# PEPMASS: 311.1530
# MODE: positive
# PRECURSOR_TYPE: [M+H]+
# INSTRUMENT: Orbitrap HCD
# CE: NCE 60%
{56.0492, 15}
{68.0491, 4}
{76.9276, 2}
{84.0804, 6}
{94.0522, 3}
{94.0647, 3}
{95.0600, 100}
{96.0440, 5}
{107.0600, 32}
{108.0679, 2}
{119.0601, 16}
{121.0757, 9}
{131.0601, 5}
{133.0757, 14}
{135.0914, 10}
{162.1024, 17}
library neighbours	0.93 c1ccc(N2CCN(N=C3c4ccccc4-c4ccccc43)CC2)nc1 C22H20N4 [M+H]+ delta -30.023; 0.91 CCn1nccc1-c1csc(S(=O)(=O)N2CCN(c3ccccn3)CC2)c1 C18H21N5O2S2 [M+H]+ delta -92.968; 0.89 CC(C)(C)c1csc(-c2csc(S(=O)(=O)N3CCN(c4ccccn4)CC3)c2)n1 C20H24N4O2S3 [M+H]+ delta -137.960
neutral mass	310.1463
candidate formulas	C13H24ClFN2O3 (-0.7 ppm), C14H22N4O2S (-2.0 ppm), C16H23ClN2O2 (+3.0 ppm), C22H18N2 (-4.1 ppm); 13 CHNOPSFCl formulas within 5 ppm
formula	C14H22N4O2S
precursor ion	C14H23N4O2S+
fragments	162.1024 C9H12N3+; 119.0601 C7H7N2+; 107.0600 C6H7N2+; 95.0600 C5H7N2+; 56.0492 C3H6N+
diagnostic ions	84.0804 = tetrahydropyridinium (piperidine type)
smiles	O=S(=O)(N1CCCCC1)N1CCN(c2ccccn2)CC1
